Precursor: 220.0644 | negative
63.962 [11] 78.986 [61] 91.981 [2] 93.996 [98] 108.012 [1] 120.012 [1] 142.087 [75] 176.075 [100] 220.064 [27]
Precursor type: [M-H]-. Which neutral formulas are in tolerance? C9H8FN5O (+1.8 ppm), C8H15NO4S (-2.3 ppm), C6H9F2N5O2 (-3.4 ppm); 5 CHNOPSFCl formulas within 5 ppm. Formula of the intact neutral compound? C8H15NO4S. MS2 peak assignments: 176.075 C7H14NO2S-; 142.087 C7H12NO2-; 93.996 CH4NO2S-; 78.986 CH3O2S-; 63.962 O2S-. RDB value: 2. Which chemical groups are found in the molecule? carboxylic acid; sulfonamide; piperidine. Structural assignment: CS(=O)(=O)N1CCC(CC(=O)O)CC1. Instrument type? Orbitrap ID-X. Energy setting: 30% (normalized).
